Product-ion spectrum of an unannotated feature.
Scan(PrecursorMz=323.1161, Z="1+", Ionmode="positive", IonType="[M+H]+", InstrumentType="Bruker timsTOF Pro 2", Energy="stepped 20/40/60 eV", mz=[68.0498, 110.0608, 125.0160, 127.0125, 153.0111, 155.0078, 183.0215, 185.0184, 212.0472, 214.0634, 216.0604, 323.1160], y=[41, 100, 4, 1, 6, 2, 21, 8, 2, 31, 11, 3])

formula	C16H19ClN2O3
smiles	COC(=O)c1ccc(Cl)c(CN(C)Cc2c(C)noc2C)c1
